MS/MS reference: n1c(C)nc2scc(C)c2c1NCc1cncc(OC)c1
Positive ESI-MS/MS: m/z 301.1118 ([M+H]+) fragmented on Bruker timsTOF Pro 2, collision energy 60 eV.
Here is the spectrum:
30-100%: [78.0349 [C5H4N+] 79.0426 [C5H5N+] 92.0505 [C6H6N+] 107.0374 122.0609 [C7H8NO+] 138.0253]
5-30%: [80.0268 80.0505 [C5H6N+] 94.0660 [C6H8N+] 95.0502 105.0453 [C6H5N2+] 106.0297 [C6H4NO+] 136.0221 137.0173 163.0335 [C8H7N2S+] 179.0525]
Ion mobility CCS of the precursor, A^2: 173.9
